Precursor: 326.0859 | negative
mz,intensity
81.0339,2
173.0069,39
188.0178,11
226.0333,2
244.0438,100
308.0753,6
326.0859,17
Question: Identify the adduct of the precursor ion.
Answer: [M-H]-
Question: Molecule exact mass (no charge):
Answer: 327.0941
Question: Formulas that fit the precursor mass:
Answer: C8H15F2N7O3S (+2.0 ppm), C15H18FNO4S (-2.7 ppm), C15H15F2NO5 (+4.1 ppm); 32 CHNOPSFCl formulas within 5 ppm
Question: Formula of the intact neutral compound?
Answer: C15H18FNO4S
Question: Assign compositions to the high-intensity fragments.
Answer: 308.0753 C15H15FNO3S-; 244.0438 C13H10NO2S-
Question: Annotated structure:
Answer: Cc1cc(F)ccc1S(=O)(=O)NCC(C)(O)Cc1ccco1
Question: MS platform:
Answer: Orbitrap ID-X
Question: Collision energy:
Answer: NCE 30%
